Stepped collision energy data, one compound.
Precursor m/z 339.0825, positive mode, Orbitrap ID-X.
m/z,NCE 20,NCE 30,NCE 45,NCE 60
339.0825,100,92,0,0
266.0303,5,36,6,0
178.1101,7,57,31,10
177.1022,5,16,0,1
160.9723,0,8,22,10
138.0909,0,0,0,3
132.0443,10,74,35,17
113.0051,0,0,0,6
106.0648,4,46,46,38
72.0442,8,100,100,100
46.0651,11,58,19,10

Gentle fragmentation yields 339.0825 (C15H19N2O3S2+) as the main ion, while stronger fragmentation makes 72.0442 (C3H6NO+) the main ion.
Question: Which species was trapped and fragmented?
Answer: [M+H]+
Question: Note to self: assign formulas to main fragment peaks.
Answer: 266.0303 C12H12NO2S2+, 178.1101 C10H14N2O+, 177.1022 C10H13N2O+, 160.9723 C5H5O2S2+, 132.0443 C8H6NO+, 106.0648 C7H8N+, 72.0442 C3H6NO+, 46.0651 C2H8N+
Question: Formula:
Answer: C15H18N2O3S2
Question: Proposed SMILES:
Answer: Cc1ccc(S(=O)(=O)Nc2ccc(CC(=O)N(C)C)cc2)s1
